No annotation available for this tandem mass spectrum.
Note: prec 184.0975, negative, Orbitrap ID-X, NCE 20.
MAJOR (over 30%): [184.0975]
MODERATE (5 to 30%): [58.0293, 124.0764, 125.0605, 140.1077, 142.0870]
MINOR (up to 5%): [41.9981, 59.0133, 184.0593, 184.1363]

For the [M-H]- case the neutral comes to 184.0975 + 1.0073 = 185.1048 Da.
Of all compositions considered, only C9H15NO3 agrees within 5 ppm (error -2.3 ppm, RDBE 3).
Subformula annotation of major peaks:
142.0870 C7H12NO2-, loss of ketene (C2H2O)
140.1077 C8H14NO-, loss of carbon dioxide (CO2)
125.0605 C7H9O2-, loss of C2H5NO
124.0764 C7H10NO-, loss of C2H4O2
58.0293 C2H4NO-, loss of C7H10O2
Interpreted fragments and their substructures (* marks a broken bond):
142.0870 *NC1CCC(C(=O)O)CC1
140.1077 *C1CCC(NC(C)=O)CC1
125.0605 *C1CCC(C(=O)O)CC1
58.0293 *NC(C)=O
Note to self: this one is CC(=O)NC1CCC(C(=O)O)CC1, C9H15NO3.
